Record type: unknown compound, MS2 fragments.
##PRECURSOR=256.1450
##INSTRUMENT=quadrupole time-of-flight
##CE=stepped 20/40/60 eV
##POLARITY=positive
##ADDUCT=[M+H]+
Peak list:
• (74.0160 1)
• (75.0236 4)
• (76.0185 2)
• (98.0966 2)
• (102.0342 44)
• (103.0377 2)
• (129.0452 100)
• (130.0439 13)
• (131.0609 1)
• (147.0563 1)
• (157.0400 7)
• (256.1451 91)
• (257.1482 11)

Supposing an [M+H]+ ion, M works out to 256.1450 - 1.0073 = 255.1377 Da.
11 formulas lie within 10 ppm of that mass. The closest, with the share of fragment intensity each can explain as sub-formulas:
C15H17N3O +2.2 ppm, 86%
C12H18FN3O2 -2.3 ppm, 6%
C7H21N5O3S +4.8 ppm, 59%
C8H14FN9 +8.2 ppm, 29%
C10H23FNO3P -8.8 ppm, 9%
m/z 131.0609 -> C8H7N2+ (from C15H17N3O); no match within C7H21N5O3S.
Taking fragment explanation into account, C15H17N3O ranks highest (+2.2 ppm; RDBE 9).
How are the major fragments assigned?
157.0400 C9H5N2O+, loss of C6H13N
129.0452 C8H5N2+, loss of C7H13NO
Fragmentation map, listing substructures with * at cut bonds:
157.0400 *C(=O)c1cnc2ccccc2n1
129.0452 *c1cnc2ccccc2n1
Solution: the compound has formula C15H17N3O and SMILES CC1CCN(C(=O)c2cnc3ccccc3n2)CC1.
